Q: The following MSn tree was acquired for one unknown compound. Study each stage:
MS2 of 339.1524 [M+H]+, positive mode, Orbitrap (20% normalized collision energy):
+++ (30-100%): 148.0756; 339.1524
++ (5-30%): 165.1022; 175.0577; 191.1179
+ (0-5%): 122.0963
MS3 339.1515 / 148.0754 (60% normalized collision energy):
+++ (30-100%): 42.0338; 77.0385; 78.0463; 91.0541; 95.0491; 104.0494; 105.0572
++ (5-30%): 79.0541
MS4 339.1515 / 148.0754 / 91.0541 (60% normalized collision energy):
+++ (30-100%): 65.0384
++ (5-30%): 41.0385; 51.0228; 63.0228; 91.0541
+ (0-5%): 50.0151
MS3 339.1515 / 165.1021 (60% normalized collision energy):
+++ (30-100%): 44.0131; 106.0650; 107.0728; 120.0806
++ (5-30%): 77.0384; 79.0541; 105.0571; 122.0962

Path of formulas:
C20H23N2OS+, minus C11H13NS gives C9H10NO+, minus C2H3NO gives C7H7+
C20H23N2OS+, minus C11H10S gives C9H13N2O+
1. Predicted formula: C20H22N2OS
2. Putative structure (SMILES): CC(Cc1csc2ccccc12)NC(=O)c1cccc(N(C)C)c1
